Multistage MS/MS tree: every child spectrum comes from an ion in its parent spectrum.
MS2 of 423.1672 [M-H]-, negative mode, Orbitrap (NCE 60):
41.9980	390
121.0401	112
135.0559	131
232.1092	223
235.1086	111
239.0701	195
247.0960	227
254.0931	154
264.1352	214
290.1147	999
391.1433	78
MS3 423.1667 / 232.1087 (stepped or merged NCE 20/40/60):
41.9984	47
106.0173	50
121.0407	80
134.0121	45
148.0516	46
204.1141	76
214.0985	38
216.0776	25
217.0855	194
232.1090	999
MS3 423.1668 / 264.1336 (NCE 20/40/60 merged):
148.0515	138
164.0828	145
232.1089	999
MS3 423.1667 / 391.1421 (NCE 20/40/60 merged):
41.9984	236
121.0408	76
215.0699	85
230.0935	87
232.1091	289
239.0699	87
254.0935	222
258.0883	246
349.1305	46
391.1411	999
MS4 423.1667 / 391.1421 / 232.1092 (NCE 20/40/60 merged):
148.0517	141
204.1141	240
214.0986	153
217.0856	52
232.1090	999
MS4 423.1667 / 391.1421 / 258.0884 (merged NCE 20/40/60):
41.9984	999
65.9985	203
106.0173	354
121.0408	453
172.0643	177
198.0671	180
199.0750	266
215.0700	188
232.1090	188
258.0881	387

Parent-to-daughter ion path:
C22H23N4O5-, minus CH4O gives C21H19N4O4-, minus C8H7NO gives C13H12N3O3-
1. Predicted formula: C22H24N4O5
2. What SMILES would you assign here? COC(=O)C1CCN(C(=O)c2cn(C)c3c(=O)n(Cc4ccccc4)c(=O)[nH]c23)CC1
